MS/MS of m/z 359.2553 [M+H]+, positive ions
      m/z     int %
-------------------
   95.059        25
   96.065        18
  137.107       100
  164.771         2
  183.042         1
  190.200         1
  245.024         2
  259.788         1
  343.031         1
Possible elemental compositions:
C19H30N6O (-0.2 ppm), C11H32ClFN10 (-1.0 ppm), C18H34N2O5 (+3.5 ppm), C21H39ClS (+5.4 ppm); 18 CHNOPSFCl formulas within 10 ppm
Molecular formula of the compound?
C19H30N6O
Fragmentation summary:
137.107 C8H13N2+; 95.059 C5H7N2+
Inferred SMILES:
Cc1nn(C(C)C)cc1CNCC1CCC(=O)N(C)C1c1cnn(C)c1
Instrument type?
Bruker timsTOF Pro 2
Which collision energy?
20 eV
CCS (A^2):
209.5
